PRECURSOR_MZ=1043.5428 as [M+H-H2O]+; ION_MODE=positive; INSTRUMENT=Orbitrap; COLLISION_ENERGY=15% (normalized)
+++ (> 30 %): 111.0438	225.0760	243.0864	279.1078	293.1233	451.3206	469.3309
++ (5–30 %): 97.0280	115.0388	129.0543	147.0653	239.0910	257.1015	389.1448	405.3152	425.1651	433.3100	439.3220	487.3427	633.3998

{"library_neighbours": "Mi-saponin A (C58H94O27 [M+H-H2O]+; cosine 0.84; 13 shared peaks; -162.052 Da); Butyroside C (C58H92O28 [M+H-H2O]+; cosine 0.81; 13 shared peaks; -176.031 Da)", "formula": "C52H84O22", "class": "Triterpenoids", "smiles": "CC1OC(OC2C(O)COC(OC3C(C)OC(OC4C(OC(=O)C56CCC(C)(C)CC5C5=CCC7C8(C)CC(O)C(O)C(C)(CO)C8C(O)CC7(C)C5(C)CC6)OCC(O)C4O)C(O)C3O)C2O)C(O)C(O)C1O"}
